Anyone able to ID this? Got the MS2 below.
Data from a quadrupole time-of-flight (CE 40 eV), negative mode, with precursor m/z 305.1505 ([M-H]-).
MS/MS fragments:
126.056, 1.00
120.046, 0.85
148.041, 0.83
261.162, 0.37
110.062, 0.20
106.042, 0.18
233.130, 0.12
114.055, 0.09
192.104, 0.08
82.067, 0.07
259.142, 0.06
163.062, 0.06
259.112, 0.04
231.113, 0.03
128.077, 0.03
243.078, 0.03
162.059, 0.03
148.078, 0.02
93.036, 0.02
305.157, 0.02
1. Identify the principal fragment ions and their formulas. 261.162 C15H21N2O2-; 233.130 C13H17N2O2-; 148.041 C8H6NO2-; 126.056 C6H8NO2-; 120.046 C7H6NO-; 114.055 C5H8NO2-; 110.062 C6H8NO-; 106.042 C7H6O-
2. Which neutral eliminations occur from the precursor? CO2 (carbon dioxide) to 261.162
3. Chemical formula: C16H22N2O4
4. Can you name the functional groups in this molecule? carboxylic acid; amide; tertiary amine; benzene ring; pyrrolidine
5. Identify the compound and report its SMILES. N(Cc1cccc(OCC)c1)C(=O)CN1CCCC1C(=O)O
6. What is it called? (2R)-1-({[(3-ethoxyphenyl)methyl]carbamoyl}methyl)pyrrolidine-2-carboxylic acid
